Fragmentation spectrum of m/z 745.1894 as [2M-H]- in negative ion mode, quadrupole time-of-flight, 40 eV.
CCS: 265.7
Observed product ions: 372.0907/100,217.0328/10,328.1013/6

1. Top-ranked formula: C19H19NO5S
2. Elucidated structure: CC1(C(=O)O)CCN(C(=O)c2ccc(-c3ccc4c(c3)OCCO4)s2)C1
3. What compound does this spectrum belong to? 1-[5-(2,3-dihydro-1,4-benzodioxin-6-yl)thiophene-2-carbonyl]-3-methylpyrrolidine-3-carboxylic acid
